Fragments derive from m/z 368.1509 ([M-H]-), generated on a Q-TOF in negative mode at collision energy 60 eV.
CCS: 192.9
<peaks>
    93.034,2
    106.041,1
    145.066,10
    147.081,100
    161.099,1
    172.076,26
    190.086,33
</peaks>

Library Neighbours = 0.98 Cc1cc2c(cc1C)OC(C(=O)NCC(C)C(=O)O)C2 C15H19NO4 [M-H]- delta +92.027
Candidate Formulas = C21H23NO5 (+1.5 ppm), C11H24FN7O4S (-3.5 ppm), C12H25F5N3O2P (-6.2 ppm); 66 CHNOPSFCl formulas within 10 ppm
Formula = C21H23NO5
Smiles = Cc1cc2c(cc1C)OC(C(=O)NCCc1ccc(OCC(=O)O)cc1)C2
